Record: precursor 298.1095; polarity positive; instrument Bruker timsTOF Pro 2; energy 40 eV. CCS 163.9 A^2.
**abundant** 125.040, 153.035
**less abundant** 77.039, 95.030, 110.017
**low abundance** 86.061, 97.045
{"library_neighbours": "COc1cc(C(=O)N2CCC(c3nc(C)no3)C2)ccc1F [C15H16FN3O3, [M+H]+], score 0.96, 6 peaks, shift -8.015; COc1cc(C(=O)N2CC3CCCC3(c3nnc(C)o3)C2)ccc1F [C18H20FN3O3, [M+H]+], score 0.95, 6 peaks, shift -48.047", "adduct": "[M+H]+", "formula": "C14H16FNO5", "fragments": "153.035 C8H6FO2+; 125.040 C7H6FO+; 110.017 C6H3FO+; 97.045 C6H6F+; 95.030 C6H4F+", "smiles": "O=C(O)CC1COCCN1C(=O)c1ccc(F)c(OC)c1"}
